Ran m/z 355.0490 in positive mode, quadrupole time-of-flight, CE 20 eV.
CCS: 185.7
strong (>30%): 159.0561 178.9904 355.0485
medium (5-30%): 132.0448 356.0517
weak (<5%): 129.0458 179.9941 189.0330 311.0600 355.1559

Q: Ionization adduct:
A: [M+H-H2O]+
Q: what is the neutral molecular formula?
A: C18H13ClN2O5
Q: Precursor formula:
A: C18H12ClN2O4+
Q: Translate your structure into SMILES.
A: NC(=O)c1ccccc1NC(=O)COC(=O)c1cc2cc(Cl)ccc2o1
Q: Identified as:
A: [(2-carbamoylphenyl)carbamoyl]methyl 5-chloro-1-benzofuran-2-carboxylate
